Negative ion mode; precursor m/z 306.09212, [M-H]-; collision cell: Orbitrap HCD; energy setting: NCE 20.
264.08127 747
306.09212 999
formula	C14H17N3O3S
fragments	264.08127 C12H14N3O2S-
neutral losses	C2H2O (ketene) to 264.08127
rdbe	8
smiles	COC(=O)c1cnc(NCCCNC(C)=O)c2ccsc12
